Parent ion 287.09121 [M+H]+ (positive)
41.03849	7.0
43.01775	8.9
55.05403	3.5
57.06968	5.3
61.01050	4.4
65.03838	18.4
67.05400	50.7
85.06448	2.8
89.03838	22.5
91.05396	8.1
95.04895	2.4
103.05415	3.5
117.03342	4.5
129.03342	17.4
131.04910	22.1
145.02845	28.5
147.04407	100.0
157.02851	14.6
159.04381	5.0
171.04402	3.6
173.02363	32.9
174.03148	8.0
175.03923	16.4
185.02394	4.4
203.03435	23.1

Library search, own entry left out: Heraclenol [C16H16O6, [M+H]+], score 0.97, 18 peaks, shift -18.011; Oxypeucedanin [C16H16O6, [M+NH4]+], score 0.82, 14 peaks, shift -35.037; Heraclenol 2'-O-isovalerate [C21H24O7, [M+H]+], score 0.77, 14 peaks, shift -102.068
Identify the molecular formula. C16H14O5
What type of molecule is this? Furanocoumarins
Which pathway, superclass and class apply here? Shikimates and Phenylpropanoids / Coumarins
Can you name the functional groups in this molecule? benzene ring; furan; epoxide
Inferred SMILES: CC1(C)OC1COc1c2occc2cc2ccc(=O)oc12
What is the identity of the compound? Heraclenin
It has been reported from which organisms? Prangos uloptera, Ammi majus, Stauranthus perforatus, Phebalium filifolium and 14 more
Instrument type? Orbitrap ID-X
Energy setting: NCE 60%
